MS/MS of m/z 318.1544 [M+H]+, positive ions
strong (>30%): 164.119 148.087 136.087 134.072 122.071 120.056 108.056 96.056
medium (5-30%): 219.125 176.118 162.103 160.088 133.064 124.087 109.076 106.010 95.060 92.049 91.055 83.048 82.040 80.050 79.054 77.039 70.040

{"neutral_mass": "317.1463", "formula": "C13H18F3N5O", "fragments": "136.087 C7H10N3+; 122.071 C6H8N3+; 120.056 C6H6N3+; 108.056 C5H6N3+; 96.056 C4H6N3+", "smiles": "O=C(NCC(F)(F)F)N1CCCC(c2nncn2C2CC2)C1", "instrument": "Bruker timsTOF Pro 2", "collision_energy": "60 eV", "ccs": "165.4"}
